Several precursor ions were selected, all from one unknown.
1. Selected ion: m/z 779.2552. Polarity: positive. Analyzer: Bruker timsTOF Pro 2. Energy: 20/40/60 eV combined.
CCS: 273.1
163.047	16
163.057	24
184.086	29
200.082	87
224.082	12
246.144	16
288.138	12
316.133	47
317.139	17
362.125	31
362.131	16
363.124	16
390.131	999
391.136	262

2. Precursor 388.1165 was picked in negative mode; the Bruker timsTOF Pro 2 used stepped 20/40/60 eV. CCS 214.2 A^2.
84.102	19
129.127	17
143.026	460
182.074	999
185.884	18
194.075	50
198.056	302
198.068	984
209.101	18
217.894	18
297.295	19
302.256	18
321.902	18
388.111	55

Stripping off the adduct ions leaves 389.1240 from 779.2552 as [2M+H]+; 389.1238 from 388.1165 as [M-H]-.
Neutral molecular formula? C19H15N7O3. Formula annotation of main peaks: from the [M-H]- precursor, 198.068 C11H8N3O-. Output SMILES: Cc1ccc(-c2ncc[nH]2)cc1NC(=O)c1cn(-c2cccc([N+](=O)[O-])c2)nn1.
